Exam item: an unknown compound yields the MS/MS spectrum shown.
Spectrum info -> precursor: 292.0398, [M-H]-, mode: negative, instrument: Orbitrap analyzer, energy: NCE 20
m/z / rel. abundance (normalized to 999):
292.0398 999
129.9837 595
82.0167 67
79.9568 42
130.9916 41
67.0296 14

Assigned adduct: [M-H]-. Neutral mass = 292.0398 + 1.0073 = 293.0471 Da.
Exam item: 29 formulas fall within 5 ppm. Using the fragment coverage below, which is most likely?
C12H11N3O4S +0.2 ppm, 100%
C7H14F3N3O2S2 -3.0 ppm, 94%
C9H12FN3O5S -3.7 ppm, 100%
C7H11F4N3O3S +4.6 ppm, 100%
Candidate C12H11N3O4S preferred (+0.2 ppm, RDBE 9); candidates such as C9H12FN3O5S achieve the same coverage only with more heteroatom kinds.
Annotated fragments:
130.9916 C3H3N2O2S-, loss of C9H7NO2
129.9837 C3H2N2O2S-, loss of C9H8NO2
79.9568 O3S-, loss of C12H10N3O
For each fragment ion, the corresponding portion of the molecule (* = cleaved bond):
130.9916 *S(=O)(=O)c1cnc[nH]1
129.9837 *S(=O)(=O)c1cnc[nH]1
Assigned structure O=C(O)c1ccc2c(c1)CCN2S(=O)(=O)c1cnc[nH]1; molecular formula C12H11N3O4S.
